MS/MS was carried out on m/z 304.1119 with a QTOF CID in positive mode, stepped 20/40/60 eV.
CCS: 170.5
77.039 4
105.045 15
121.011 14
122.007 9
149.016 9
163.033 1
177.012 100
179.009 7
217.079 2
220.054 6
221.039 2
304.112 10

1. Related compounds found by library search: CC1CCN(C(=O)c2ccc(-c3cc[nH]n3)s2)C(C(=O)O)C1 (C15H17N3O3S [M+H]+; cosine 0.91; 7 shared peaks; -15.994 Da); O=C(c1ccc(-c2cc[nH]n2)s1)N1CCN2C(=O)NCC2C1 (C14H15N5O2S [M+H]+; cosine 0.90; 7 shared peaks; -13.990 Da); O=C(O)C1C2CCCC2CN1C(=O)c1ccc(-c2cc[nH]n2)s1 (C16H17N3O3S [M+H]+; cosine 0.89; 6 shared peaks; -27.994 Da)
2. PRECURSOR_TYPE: [M+H]+
3. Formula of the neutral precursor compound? C15H17N3O2S
4. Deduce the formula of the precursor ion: C15H18N3O2S+
5. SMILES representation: O=C(c1ccc(-c2cc[nH]n2)s1)N1CCOCC2(CC2)C1
